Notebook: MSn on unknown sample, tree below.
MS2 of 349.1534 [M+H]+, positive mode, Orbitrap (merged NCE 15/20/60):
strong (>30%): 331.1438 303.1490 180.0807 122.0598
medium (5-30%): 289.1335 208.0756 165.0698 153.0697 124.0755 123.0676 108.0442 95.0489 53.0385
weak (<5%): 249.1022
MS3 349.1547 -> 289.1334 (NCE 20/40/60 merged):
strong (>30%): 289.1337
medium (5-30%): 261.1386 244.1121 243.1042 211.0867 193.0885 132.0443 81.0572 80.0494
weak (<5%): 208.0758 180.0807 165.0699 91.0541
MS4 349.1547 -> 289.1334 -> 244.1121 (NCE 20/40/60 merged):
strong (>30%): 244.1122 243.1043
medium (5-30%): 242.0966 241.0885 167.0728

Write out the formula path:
C21H21N2O3+ -(C2H4O2)-> C19H17N2O+ -(CH3NO)-> C18H14N+
Q: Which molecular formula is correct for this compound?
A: C21H20N2O3
Q: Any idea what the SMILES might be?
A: CC(=NNC(=O)C(O)(c1ccccc1)c1ccccc1)c1ccc(C)o1
